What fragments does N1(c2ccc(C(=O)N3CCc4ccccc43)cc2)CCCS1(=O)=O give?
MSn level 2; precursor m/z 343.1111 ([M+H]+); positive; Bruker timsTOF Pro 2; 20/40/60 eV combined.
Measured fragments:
idx,Peak m/z,Relative intensity,label
1,77.039,0.04,C6H5+
2,78.034,0.05,
3,104.050,0.12,C7H6N+
4,117.058,0.04,C8H7N+
5,132.045,0.55,C8H6NO+
6,224.038,1.00,C10H10NO3S+
7,226.036,0.06,
8,343.112,0.59,C18H19N2O3S+
CCS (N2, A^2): 182.8
